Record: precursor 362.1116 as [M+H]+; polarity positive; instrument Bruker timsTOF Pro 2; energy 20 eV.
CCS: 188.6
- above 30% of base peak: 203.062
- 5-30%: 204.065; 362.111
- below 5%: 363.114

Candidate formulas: C12H22ClF2N3O3S (+1.3 ppm), C18H14F3N3O2 (+1.4 ppm), C16H22ClFNO3P (+9.2 ppm); 103 CHNOPSFCl formulas within 10 ppm
Which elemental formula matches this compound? C18H14F3N3O2
Rings/DBs: 12
Report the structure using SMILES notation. Cc1cc(C(=O)Nc2ccc(OC(F)F)cc2)nn1-c1cccc(F)c1
